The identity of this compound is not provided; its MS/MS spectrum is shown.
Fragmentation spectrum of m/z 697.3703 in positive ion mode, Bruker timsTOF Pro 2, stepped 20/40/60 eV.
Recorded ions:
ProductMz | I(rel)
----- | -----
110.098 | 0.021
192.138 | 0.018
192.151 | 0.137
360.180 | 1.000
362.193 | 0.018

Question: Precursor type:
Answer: [2M+Na]+
Question: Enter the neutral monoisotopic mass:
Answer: 337.1903
Question: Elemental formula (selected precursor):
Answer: C38H46N10NaO2+
Question: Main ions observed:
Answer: 360.180 C19H23N5NaO+, 192.151 C11H18N3+
Question: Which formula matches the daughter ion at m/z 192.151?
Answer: C11H18N3+
Question: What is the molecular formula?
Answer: C19H23N5O
Question: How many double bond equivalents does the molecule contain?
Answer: 11
Question: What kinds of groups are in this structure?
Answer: tertiary amine, benzene ring, pyrrolidine, pyrazole
Question: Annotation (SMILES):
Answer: Cc1cnn(CC2CCCN2C(C)c2nnc(-c3ccccc3)o2)c1
Question: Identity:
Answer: 2-(1-{2-[(4-methyl-1H-pyrazol-1-yl)methyl]pyrrolidin-1-yl}ethyl)-5-phenyl-1,3,4-oxadiazole
